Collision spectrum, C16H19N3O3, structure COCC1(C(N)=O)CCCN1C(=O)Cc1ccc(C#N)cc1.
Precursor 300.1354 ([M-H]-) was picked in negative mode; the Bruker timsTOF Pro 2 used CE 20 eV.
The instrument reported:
STRONG: 116.0507 | MEDIUM: 183.0778	157.0984	142.0303
Ion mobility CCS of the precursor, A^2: 172.6
